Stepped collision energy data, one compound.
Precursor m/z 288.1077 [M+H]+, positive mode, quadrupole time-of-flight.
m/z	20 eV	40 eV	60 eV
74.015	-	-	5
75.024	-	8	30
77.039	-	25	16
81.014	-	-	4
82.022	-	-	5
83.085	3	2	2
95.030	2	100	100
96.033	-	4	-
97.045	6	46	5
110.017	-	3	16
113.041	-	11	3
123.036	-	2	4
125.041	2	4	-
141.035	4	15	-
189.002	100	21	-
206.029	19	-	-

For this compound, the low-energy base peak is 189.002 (C7H6FO3S+) and the high-energy base peak is 95.030 (C6H4F+).
{"formula": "C13H18FNO3S", "smiles": "COc1ccc(F)cc1S(=O)(=O)NC1CCCCC1"}
